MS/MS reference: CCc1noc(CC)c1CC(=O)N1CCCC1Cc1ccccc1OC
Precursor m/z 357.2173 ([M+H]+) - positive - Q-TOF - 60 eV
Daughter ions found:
77.039,5 = C6H5+|79.055,2 = C6H7+|82.066,8 = C5H8N+|84.081,2 = C5H10N+|91.055,100 = C7H7+|93.070,8 = C7H9+|105.070,3 = C8H9+|107.050,2 = C7H7O+|110.060,26 = C6H8NO+|110.097,4 = C7H12N+|115.054,4 = C9H7+|117.070,2 = C9H9+|121.065,32 = C8H9O+|128.063,3 = C10H8+|138.092,5 = C8H12NO+|145.065,6 = C10H9O+|146.072,4 = C10H10O+|147.081,5 = C10H11O+|160.089,4 = C11H12O+
